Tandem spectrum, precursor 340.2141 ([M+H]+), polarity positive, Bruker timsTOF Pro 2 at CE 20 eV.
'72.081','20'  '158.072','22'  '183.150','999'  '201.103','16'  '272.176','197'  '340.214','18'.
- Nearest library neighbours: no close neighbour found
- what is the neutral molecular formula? C19H25N5O
- Unsaturation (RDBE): 10
- What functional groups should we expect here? amide; secondary amine; pyridine; pyrrolidine; imidazole
- Structure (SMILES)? O=C(C1CCC(NC(c2cccnc2)c2ncc[nH]2)C1)N1CCCC1
- Which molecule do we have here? (1S,3R)-N-[(1H-imidazol-2-yl)(pyridin-3-yl)methyl]-3-(pyrrolidine-1-carbonyl)cyclopentan-1-amine
